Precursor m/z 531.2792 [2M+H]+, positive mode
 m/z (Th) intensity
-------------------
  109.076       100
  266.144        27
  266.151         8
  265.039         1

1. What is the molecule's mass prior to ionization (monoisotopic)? 265.1361
2. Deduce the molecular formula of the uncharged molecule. C12H19N5S
3. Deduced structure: CCCCc1nnc(NCc2cnn(C)c2C)s1
4. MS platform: Bruker timsTOF Pro 2
5. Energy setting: stepped 20/40/60 eV
6. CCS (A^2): 236.6
